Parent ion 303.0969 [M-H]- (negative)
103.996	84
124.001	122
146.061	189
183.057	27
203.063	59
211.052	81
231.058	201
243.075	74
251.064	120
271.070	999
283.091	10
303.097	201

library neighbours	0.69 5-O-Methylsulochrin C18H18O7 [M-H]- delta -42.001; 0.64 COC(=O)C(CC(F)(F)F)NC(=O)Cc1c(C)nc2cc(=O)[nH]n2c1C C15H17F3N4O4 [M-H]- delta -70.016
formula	C13H15F3N2O3
fragments	271.070 C12H10F3N2O2-; 251.064 C12H9F2N2O2-; 243.075 C11H10F3N2O-; 231.058 C12H8FN2O2-; 203.063 C11H8FN2O-; 146.061 C9H8NO-; 124.001 C3HF3NO-; 103.996 C3F2NO-
neutral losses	CH4O (methanol) to 271.070
groups	ester, amide, methoxy, aniline nitrogen, benzene ring, trifluoromethyl
smiles	COC(=O)CNc1cc(C(=O)NCC(F)(F)F)ccc1C
name	methyl 2-({2-methyl-5-[(2,2,2-trifluoroethyl)carbamoyl]phenyl}amino)acetate
instrument	Bruker timsTOF Pro 2
collision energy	20 eV
ccs	169.5
